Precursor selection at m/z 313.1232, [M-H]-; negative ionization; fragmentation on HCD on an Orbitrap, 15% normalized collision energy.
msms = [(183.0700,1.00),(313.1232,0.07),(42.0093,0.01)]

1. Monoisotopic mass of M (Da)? 314.1314
2. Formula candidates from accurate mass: C12H16F2N6O2 (+0.6 ppm), C15H18N6S (-2.8 ppm), C12H24FO6P (+3.3 ppm), C17H18F4O (+3.5 ppm); 26 CHNOPSFCl formulas within 5 ppm
3. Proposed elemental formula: C15H18N6S
4. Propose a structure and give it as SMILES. c1cccc2nc(CSc3nnnn3C3CCCCC3)[nH]c12
